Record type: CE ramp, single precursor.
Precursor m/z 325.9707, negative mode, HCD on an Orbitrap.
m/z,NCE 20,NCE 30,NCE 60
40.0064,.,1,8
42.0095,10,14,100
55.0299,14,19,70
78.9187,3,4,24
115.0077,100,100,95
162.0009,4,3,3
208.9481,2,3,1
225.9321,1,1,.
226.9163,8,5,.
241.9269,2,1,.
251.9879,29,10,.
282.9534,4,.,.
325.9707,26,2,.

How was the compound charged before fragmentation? [M-H]-. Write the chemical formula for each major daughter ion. 115.0077 C2H3N4S-, 78.9187 Br-. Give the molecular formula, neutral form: C10H10BrN5OS. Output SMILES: Cn1nnnc1SCC(=O)Nc1cccc(Br)c1.
